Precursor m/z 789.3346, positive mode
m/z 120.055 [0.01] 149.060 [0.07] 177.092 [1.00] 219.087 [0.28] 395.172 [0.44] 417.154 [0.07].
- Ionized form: [2M+H]+
- Write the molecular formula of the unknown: C21H22N4O4
- What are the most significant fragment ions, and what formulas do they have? 219.087 C10H11N4O2+, 177.092 C11H13O2+, 149.060 C9H9O2+
- Structure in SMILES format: CCC(NC(=O)CCc1nc(-c2ccccn2)no1)c1ccc2c(c1)OCCO2
- Which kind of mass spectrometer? Bruker timsTOF Pro 2
- Which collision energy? stepped 20/40/60 eV
- Collision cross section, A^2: 263.9
